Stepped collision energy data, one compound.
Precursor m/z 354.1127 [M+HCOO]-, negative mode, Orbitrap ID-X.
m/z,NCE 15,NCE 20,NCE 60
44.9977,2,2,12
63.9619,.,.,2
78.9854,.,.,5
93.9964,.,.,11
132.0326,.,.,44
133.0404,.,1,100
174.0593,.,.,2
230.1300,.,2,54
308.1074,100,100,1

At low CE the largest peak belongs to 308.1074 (C14H18N3O3S-); by high CE, 133.0404 (C7H5N2O-) is largest.
1. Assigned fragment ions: 308.1074 C14H18N3O3S-, 230.1300 C13H16N3O-, 133.0404 C7H5N2O-, 132.0326 C7H4N2O-, 93.9964 CH4NO2S-
2. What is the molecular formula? C14H19N3O3S
3. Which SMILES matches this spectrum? c1cccc2nc(NCC3CCN(S(C)(=O)=O)CC3)oc12
